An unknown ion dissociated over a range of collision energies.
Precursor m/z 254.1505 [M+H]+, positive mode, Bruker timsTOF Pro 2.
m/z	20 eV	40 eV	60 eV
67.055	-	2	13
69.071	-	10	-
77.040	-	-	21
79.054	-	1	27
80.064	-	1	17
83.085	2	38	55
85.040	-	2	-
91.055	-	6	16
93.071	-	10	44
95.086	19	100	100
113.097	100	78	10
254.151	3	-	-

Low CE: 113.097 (C7H13O+) most intense. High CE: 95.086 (C7H11+) most intense.
1. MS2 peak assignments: 113.097 C7H13O+, 95.086 C7H11+, 93.071 C7H9+, 91.055 C7H7+, 83.085 C6H11+, 80.064 C6H8+, 79.054 C6H7+, 77.040 C6H5+
2. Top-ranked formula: C12H19N3O3
3. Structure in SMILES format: C1COCCC1(CC)C(=O)NCc1nc(C)no1
